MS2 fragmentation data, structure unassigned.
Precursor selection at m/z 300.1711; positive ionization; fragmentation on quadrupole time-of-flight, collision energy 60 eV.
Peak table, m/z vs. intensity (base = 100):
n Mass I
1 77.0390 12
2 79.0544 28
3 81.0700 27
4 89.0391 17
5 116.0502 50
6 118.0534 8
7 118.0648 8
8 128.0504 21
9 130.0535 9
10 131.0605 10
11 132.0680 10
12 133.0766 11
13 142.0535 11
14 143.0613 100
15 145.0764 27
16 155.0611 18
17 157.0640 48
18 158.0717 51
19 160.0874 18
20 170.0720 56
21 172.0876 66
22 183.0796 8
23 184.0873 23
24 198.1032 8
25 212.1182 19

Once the [M+H]+ adduct is accounted for, M = 300.1711 - 1.0073 = 299.1638 Da.
The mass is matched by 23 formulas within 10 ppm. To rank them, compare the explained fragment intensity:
C17H21N3O2 +1.5 ppm, 100%
C8H23FN7O2P +1.1 ppm, 69%
C10H18FN9O +6.6 ppm, 53%
Since C17H21N3O2 explains more fragment intensity than any rival, it was chosen (+1.5 ppm, RDBE 9).
Product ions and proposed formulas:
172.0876 C10H10N3+, loss of C7H12O2
170.0720 C10H8N3+, loss of C7H14O2
158.0717 C9H8N3+, loss of C8H14O2
145.0764 C9H9N2+, loss of C8H13NO2
143.0613 C9H7N2+, loss of C8H15NO2
81.0700 C6H9+, loss of C11H13N3O2
79.0544 C6H7+, loss of C11H15N3O2
The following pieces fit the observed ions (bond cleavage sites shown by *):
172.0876 *CN(*)c1ncnc2cccc(C)c12
170.0720 *CN(*)c1ncnc2cccc(C)c12
158.0717 *N(*)c1ncnc2cccc(C)c12
145.0764 *c1ncnc2cccc(C)c12
Best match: methyl 2-[1-(5-methylquinazolin-4-yl)piperidin-2-yl]acetate (C17H21N3O2), SMILES COC(=O)CC1CCCCN1c1ncnc2cccc(C)c12
